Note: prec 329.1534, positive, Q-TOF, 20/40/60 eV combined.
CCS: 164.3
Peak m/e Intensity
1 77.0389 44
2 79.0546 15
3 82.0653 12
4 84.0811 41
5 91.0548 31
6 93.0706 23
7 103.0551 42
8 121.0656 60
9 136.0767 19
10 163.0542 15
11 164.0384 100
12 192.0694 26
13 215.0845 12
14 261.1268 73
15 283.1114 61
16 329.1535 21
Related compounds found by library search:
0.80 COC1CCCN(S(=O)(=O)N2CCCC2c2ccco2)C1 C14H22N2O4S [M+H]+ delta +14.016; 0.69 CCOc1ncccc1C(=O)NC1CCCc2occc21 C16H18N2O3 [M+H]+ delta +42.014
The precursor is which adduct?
[M+H]+
Neutral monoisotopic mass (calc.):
328.1457
From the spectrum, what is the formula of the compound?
C15H24N2O4S
Precursor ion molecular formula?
C15H25N2O4S+
Substructure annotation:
sulfonamide, piperidine, pyrrolidine, furan
What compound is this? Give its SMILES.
CCOC1CCCN(S(=O)(=O)N2CCCC2c2ccco2)C1
